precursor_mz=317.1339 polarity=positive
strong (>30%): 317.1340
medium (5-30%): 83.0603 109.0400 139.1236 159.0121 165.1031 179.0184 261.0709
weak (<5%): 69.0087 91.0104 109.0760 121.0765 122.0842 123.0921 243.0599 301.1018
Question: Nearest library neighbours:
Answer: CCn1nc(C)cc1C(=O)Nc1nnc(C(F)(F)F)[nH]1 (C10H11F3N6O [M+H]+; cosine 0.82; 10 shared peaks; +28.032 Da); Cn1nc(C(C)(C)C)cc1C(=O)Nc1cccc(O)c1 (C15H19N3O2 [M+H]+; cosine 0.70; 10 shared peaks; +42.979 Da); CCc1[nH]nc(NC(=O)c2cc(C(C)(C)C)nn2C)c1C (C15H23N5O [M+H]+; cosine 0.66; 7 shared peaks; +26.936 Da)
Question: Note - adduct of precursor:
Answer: [M+H]+
Question: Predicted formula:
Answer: C12H15F3N6O
Question: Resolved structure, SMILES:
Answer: Cn1nc(C(C)(C)C)cc1C(=O)Nc1nnc(C(F)(F)F)[nH]1
Question: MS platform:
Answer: Bruker timsTOF Pro 2
Question: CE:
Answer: stepped 20/40/60 eV
Question: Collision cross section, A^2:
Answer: 174.9
